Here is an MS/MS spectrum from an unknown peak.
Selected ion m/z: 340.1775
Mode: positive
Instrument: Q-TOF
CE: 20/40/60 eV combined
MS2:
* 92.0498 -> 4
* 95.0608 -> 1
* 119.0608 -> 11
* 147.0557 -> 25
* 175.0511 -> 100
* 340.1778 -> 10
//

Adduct [M+H]+ -> M = 340.1775 - 1.0073 = 339.1702 Da
formula_candidates=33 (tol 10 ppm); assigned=C18H21N5O2; error=+2.1 ppm; rdbe=11
Assign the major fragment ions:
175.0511 C9H7N2O2+, loss of C9H15N3
147.0557 C8H7N2O+, loss of C10H15N3O
119.0608 C7H7N2+, loss of C11H15N3O2
92.0498 C6H6N+, loss of C12H16N4O2
Bond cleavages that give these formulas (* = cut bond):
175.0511 *C(=O)c1ccc2c(c1)[nH]c(=O)n2C
147.0557 *c1ccc2c(c1)[nH]c(=O)n2C
Pretty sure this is Cn1nccc1C1CCN(C(=O)c2ccc3c(c2)[nH]c(=O)n3C)CC1 - formula checks out as C18H21N5O2.
